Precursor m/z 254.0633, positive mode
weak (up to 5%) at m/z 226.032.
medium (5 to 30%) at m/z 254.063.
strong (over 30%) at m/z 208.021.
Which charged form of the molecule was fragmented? [M+H]+
Formula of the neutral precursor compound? C12H9F2NO3
Propose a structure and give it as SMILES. CCOC(=O)c1cnc2c(F)cc(F)cc2c1O
Which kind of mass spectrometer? Bruker timsTOF Pro 2
Which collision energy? 20 eV
